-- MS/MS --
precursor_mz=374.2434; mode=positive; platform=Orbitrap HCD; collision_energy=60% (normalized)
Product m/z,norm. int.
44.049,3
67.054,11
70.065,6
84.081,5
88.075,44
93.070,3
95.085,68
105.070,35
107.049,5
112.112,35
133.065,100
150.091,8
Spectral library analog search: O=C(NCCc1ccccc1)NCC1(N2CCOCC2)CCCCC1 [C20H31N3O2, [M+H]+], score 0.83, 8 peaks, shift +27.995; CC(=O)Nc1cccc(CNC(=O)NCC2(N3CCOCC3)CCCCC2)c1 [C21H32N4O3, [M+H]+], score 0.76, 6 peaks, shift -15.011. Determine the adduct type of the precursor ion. [M+H]+. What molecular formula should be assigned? C21H31N3O3. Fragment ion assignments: 133.065 C9H9O+; 112.112 C7H14N+; 105.070 C8H9+; 95.085 C7H11+; 88.075 C4H10NO+. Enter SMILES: O=C(NCC1(N2CCOCC2)CCCCC1)NC1COc2ccccc2C1.
